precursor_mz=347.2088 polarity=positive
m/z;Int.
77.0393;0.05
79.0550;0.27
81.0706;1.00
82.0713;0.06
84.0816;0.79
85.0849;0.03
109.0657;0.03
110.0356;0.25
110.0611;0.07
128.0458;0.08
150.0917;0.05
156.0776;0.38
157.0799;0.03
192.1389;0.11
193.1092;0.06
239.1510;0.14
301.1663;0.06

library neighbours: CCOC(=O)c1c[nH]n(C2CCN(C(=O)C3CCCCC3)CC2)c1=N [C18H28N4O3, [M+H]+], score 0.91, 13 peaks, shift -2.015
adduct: [M+H]+
formula: C18H26N4O3
groups: ester, amide, piperidine, pyrazole
smiles: CCOC(=O)c1c[nH]n(C2CCN(C(=O)C3CC=CCC3)CC2)c1=N
name: ethyl 2-[1-(cyclohex-3-ene-1-carbonyl)piperidin-4-yl]-3-imino-2,3-dihydro-1H-pyrazole-4-carboxylate
instrument: Bruker timsTOF Pro 2
collision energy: 40 eV
ccs: 184.8
